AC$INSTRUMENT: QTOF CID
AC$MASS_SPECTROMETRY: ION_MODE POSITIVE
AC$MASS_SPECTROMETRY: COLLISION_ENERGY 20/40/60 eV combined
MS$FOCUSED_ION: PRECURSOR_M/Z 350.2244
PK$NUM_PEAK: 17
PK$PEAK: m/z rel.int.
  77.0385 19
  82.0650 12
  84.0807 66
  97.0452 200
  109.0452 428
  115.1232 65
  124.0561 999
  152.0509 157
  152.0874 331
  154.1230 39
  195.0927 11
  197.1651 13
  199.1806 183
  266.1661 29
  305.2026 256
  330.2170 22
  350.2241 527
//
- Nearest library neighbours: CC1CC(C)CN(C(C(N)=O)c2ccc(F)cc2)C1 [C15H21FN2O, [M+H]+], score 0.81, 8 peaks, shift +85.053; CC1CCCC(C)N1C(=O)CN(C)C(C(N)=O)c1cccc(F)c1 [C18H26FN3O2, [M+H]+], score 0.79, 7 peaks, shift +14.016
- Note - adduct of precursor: [M+H]+
- Which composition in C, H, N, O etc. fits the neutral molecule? C19H28FN3O2
- Which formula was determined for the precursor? C19H29FN3O2+
- Top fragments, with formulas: 305.2026 C18H26FN2O+, 152.0874 C9H11FN+, 124.0561 C7H7FN+, 109.0452 C7H6F+, 97.0452 C6H6F+
- Which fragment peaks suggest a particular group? 109.0452 = fluorobenzyl
- How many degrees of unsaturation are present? 7
- Proposed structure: CCCCC(=O)N1CCC(CN(C)C(C(N)=O)c2ccc(F)cc2)C1
